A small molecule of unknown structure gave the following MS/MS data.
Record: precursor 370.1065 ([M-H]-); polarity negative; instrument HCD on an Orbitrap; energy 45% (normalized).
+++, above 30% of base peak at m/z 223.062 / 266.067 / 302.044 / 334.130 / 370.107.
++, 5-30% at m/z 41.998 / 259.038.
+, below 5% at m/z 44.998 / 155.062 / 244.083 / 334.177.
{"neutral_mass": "371.1149", "fragments": "334.130 C18H16N5O2-, 302.044 C13H9ClN5O2-, 266.067 C13H8N5O2-", "diagnostic_ions": "41.998 = cyanate", "formula": "C18H18ClN5O2", "groups": "benzene ring, pyrimidine, aryl chloride", "smiles": "O=c1[nH]c2nc(NCc3ccccc3Cl)ncc2c(=O)n1C1CCCC1"}
